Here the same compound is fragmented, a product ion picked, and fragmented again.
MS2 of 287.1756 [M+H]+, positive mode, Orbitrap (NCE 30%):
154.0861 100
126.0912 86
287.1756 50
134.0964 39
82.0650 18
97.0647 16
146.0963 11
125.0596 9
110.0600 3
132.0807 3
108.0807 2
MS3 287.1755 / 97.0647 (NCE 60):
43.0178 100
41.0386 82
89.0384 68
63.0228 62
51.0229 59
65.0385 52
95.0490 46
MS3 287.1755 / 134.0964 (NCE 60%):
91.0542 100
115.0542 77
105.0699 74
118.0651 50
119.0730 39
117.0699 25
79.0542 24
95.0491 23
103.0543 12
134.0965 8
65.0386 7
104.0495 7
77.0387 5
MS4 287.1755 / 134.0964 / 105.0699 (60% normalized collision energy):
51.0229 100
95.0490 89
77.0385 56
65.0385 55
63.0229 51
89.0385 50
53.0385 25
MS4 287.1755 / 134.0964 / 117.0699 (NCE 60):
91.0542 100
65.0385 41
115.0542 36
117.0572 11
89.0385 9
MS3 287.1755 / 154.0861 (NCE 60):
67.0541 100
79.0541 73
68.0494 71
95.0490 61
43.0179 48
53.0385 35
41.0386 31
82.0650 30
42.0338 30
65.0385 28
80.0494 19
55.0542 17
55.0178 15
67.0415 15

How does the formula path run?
C17H23N2O2+, minus C11H14N2O gives C6H9O+
C17H23N2O2+, minus C8H11NO2 gives C9H12N+, minus CH3N gives C8H9+
C17H23N2O2+, minus C8H11NO2 gives C9H12N+, minus H3N gives C9H9+
C17H23N2O2+, minus C9H11N gives C8H12NO2+
Q: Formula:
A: C17H22N2O2
Q: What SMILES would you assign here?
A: O=C(N1CCc2ccccc2C1)C12CNCC1CCOC2
